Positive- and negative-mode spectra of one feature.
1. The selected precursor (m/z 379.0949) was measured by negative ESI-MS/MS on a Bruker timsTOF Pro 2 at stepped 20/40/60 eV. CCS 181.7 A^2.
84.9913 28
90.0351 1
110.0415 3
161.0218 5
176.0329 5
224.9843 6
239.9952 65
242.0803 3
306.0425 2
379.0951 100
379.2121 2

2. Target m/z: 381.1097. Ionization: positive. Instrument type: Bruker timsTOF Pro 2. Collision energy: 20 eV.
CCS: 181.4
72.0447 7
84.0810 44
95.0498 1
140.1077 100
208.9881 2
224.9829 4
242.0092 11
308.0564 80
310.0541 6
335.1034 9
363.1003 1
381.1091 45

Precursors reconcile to 380.1022 from 379.0949 as [M-H]-, 380.1024 from 381.1097 as [M+H]+.
1. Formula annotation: C15H19F3N2O4S
2. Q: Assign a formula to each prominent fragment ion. from the [M-H]- precursor, 239.9952 C7H5F3NO3S-; 224.9843 C7H4F3O3S-; 161.0218 C7H4F3O-; 84.9913 CF3O-
3. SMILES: C1CCCC1(NS(=O)(=O)c1ccc(OC(F)(F)F)cc1)C(=O)NCC
